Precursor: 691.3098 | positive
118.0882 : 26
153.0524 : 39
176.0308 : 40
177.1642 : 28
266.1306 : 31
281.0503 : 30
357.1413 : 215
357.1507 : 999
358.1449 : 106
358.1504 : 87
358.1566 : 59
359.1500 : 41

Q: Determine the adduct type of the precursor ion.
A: [2M+Na]+
Q: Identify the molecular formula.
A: C17H20F2N4O
Q: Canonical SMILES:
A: C1CCC(CNC(=O)CCn2cncn2)(c2c(F)cccc2F)C1
Q: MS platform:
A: Bruker timsTOF Pro 2
Q: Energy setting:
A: 60 eV
Q: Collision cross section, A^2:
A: 250.2
